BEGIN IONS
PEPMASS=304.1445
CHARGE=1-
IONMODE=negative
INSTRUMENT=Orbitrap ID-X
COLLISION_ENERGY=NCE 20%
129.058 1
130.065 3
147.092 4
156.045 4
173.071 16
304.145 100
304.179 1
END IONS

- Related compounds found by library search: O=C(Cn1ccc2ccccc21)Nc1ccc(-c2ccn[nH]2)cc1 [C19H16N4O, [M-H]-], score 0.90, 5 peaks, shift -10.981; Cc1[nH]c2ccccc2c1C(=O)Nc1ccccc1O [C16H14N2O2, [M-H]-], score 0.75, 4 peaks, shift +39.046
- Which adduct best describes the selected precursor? [M-H]-
- Elemental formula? C19H19N3O
- Interpreted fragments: 173.071 C10H9N2O-, 156.045 C10H6NO-, 147.092 C9H11N2-
- Best-matching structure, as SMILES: Cc1ccc(C=NNC(=O)Cc2c[nH]c3ccccc23)c(C)c1
